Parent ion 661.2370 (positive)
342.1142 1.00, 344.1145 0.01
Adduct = [2M+Na]+
Formula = C17H21NO3S
Instrument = Bruker timsTOF Pro 2
Collision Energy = 40 eV
Ccs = 261.8
